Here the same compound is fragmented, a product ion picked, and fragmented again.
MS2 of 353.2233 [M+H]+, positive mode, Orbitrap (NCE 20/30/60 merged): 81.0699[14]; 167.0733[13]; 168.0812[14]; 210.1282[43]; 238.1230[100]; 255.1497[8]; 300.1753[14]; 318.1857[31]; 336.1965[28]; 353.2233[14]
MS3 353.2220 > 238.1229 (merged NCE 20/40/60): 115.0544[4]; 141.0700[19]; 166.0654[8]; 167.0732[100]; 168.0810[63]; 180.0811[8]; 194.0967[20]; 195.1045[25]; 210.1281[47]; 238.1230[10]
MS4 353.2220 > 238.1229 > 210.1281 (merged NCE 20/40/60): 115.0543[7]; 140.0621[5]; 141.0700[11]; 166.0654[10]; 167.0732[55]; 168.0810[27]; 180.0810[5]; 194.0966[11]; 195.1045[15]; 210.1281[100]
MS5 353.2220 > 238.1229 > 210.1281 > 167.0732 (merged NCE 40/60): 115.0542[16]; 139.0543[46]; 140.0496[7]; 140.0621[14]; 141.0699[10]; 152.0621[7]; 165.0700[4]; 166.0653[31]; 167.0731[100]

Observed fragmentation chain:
C22H29N2O2+ -(C6H13NO)-> C16H16NO+ -(CO)-> C15H16N+ -(C3H7)-> C12H9N+
FORMULA	C22H28N2O2
SMILES	CC(C)c1ccc(-c2ccc(NC3CCC(O)CC3)c(C(N)=O)c2)cc1
NAME	Grp94 Inhibitor-1
